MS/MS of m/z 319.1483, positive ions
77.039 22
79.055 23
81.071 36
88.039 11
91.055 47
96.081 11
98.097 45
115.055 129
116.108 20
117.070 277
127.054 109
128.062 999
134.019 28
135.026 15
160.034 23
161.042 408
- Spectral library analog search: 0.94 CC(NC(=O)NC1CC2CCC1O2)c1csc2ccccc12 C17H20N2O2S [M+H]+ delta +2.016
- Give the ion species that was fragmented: [M+H]+
- Anyone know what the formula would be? C17H22N2O2S
- Determine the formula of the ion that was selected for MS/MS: C17H23N2O2S+
- Peaks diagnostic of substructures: 77.039 = phenyl
- Sum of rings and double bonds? 8
- Assigned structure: CC(NC(=O)N1CCCC(CO)C1)c1csc2ccccc12
- Instrument: Bruker timsTOF Pro 2
- Collision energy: 60 eV
- CCS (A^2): 170.6
